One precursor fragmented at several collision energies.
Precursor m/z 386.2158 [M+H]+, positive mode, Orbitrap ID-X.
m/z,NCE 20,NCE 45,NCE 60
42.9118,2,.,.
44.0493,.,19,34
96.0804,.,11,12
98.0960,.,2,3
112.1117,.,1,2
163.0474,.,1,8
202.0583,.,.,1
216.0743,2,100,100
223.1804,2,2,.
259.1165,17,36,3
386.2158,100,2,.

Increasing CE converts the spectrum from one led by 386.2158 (C18H27F3N5O+) to one led by 216.0743 (C9H9F3N3+).
- Identify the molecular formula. C18H26F3N5O
- Which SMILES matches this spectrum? O=C(CN1CCC(Nc2cc(C(F)(F)F)ncn2)CC1)N1CCCCCC1
